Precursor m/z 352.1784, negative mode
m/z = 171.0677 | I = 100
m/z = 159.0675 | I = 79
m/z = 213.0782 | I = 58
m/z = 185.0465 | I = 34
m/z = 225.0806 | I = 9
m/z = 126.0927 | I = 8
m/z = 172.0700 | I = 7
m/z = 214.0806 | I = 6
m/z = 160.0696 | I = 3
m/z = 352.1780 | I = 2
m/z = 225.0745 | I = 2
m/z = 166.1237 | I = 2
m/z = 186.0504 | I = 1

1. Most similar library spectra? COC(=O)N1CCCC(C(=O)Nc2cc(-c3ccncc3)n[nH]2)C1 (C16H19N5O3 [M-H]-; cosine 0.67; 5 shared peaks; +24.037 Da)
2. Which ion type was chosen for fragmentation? [M-H]-
3. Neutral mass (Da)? 353.1852
4. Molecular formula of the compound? C19H23N5O2
5. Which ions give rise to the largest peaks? 213.0782 C11H9N4O-; 185.0465 C9H5N4O-; 171.0677 C9H7N4-; 159.0675 C8H7N4-; 126.0927 C7H12NO-
6. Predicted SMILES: O=C(Nc1cc(-c2ccncc2)n[nH]1)C1CN(C(=O)C2CCCCC2)C1
7. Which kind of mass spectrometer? Bruker timsTOF Pro 2
8. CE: 40 eV
9. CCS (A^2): 199.6
